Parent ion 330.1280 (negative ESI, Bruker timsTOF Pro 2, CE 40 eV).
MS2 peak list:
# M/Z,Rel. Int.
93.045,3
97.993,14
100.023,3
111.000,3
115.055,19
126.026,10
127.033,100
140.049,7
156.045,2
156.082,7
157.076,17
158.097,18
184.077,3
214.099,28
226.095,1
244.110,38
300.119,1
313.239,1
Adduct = [M-H]-
Neutral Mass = 331.1354
Precursor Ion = C17H20N3O2S-
Fragments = 158.097 C11H12N-; 157.076 C10H9N2-; 156.082 C11H10N-; 127.033 C5H7N2S-; 126.026 C5H6N2S-; 115.055 C9H7-; 100.023 C4H6NS-; 97.993 C3H2N2S-
Formula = C17H21N3O2S
Rdbe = 9
Groups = alcohol; urea; benzene ring; thiazole
Smiles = CCc1cnc(NC(=O)N(CCO)C2CCc3ccccc32)s1
